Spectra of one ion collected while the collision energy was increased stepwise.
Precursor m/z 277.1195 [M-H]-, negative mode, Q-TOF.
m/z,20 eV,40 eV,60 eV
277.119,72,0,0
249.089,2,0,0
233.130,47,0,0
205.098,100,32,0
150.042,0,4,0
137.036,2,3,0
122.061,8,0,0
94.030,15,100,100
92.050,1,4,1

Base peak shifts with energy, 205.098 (C11H13N2O2-) first, then 94.030 (C5H4NO-) at the top of the ramp.
1. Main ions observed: 233.130 C13H17N2O2-, 205.098 C11H13N2O2-, 94.030 C5H4NO-
2. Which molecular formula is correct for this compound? C14H18N2O4
3. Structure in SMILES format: CCOc1ncccc1C(=O)N1CCCC(C(=O)O)C1
